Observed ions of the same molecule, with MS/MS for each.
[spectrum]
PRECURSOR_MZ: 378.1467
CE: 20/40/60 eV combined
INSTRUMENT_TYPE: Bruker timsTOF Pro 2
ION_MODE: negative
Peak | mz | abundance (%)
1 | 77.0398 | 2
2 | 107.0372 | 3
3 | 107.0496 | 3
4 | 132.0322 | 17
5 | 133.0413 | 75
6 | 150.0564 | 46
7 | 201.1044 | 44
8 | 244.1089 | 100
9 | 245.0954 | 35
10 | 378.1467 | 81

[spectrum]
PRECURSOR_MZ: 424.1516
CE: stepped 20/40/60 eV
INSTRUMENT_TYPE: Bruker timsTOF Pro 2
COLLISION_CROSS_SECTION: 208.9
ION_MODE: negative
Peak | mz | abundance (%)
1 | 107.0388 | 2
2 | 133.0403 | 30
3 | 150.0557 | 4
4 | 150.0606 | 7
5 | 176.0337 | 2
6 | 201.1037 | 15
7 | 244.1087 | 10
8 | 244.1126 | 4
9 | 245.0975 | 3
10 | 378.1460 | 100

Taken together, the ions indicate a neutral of 379.1540 from 378.1467 as [M-H]-; 379.1534 from 424.1516 as [M+HCOO]-.
Give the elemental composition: C21H21N3O4
Give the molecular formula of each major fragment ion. from the [M+HCOO]- precursor, 378.1460 C21H20N3O4-, 244.1087 C13H14N3O2-, 201.1037 C12H13N2O-, 150.0557 C8H8NO2-, 133.0403 C7H5N2O-
SMILES: NC(=O)C(OC(=O)C1CCN(c2nc3ccccc3o2)CC1)c1ccccc1
